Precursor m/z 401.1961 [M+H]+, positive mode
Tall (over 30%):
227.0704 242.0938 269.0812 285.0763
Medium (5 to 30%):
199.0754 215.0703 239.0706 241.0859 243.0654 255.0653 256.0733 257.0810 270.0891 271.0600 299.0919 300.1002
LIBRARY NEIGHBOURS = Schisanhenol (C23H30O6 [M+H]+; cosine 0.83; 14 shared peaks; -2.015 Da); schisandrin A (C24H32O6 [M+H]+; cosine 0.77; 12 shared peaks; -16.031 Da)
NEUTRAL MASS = 400.1886
FORMULA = C23H28O6
NAME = Schisandrin B
SMILES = c12cc3c(c(OC)c1OCO2)-c1c(cc(OC)c(OC)c1OC)CC(C)C(C)C3
INSTRUMENT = Orbitrap ID-X
COLLISION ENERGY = NCE 60%
